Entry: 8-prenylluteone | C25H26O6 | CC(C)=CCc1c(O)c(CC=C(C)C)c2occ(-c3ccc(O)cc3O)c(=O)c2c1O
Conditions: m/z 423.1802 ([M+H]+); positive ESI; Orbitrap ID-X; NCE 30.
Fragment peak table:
311.0556;1000, 367.1181;155, 293.0453;53
